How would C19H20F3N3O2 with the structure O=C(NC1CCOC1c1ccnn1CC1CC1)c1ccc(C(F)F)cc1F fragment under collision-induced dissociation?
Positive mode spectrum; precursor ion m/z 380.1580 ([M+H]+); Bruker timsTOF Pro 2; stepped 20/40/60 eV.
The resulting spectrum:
- over 30%: 173.022 [C8H4F3O+]	380.159 [C19H21F3N3O2+]
- 5 to 30%: 109.077	119.061	137.072	145.027 [C7H4F3+]	191.119	258.074 [C12H11F3NO2+]	308.101 [C15H13F3N3O+]	326.112 [C15H15F3N3O2+]	362.148 [C19H19F3N3O+]
- up to 5%: 95.025
